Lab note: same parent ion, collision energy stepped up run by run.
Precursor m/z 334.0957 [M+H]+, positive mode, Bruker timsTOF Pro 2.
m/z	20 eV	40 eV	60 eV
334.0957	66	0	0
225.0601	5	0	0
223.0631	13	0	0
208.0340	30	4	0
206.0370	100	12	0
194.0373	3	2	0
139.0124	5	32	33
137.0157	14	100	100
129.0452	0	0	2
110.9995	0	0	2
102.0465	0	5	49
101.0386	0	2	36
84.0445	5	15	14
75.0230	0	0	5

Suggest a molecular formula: C16H16ClN3O3
Elucidated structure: Cc1nc(CNC(=O)C2CCC(=O)N2)oc1-c1ccc(Cl)cc1
